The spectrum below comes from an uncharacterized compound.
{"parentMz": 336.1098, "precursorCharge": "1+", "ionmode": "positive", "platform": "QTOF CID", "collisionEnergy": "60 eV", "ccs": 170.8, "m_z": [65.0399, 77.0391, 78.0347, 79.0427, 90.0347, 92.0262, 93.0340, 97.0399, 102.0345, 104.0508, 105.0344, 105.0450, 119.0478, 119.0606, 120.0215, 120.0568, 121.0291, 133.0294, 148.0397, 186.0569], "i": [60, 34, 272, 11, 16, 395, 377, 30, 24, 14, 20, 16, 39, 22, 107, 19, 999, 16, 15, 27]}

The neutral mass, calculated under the [M+H]+ assumption, is 336.1098 - 1.0073 = 335.1025 Da.
10 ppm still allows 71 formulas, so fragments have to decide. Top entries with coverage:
C14H14FN5O4 -1.4 ppm, 100%
C17H13N5O3 +2.0 ppm, 100%
C15H18N3O4P -2.9 ppm, 100%
C16H18ClN3O3 -3.4 ppm, 100%
Rather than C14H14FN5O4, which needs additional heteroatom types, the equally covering C17H13N5O3 is selected (+2.0 ppm, RDBE 14).
Fragment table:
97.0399 C4H5N2O+, loss of C13H9N3O2
93.0340 C6H5O+, loss of C11H9N5O2
78.0347 C5H4N+, loss of C12H10N4O3
77.0391 C6H5+, loss of C11H9N5O3; phenyl
65.0399 C5H5+, loss of C12H9N5O3
Assign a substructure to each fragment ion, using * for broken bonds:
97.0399 *Cc1noc(C)n1
93.0340 *Oc1ccccc1*
78.0347 *c1ccccn1
77.0391 *c1ccccc1*
Final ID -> Cc1nc(COc2ccccc2-c2nc(-c3ccccn3)no2)no1 | C17H13N5O3
